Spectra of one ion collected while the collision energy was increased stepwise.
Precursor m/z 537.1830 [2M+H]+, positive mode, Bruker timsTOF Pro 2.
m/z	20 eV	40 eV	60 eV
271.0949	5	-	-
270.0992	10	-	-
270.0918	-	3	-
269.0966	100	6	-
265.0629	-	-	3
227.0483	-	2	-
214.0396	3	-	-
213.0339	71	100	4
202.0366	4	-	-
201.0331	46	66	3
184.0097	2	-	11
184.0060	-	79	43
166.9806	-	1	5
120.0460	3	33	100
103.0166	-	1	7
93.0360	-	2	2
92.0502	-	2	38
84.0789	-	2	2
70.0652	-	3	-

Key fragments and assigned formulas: 201.0331 C7H9N2O3S+; 184.0060 C7H6NO3S+; 120.0460 C7H6NO+; 92.0502 C6H6N+. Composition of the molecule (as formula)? C12H16N2O3S. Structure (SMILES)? O=C(N)c1cccc(S(=O)(=O)NCC2CC2C)c1.
